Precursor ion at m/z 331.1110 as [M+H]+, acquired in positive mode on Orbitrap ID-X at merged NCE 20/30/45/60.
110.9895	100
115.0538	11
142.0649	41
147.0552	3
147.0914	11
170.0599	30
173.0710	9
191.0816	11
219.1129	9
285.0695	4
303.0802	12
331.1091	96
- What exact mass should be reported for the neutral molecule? 330.1038
- Chemical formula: C17H18N2O3S
- In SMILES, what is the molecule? CCOC(=O)Nc1ccc2c(c1)CCCN2C(=O)c1cccs1
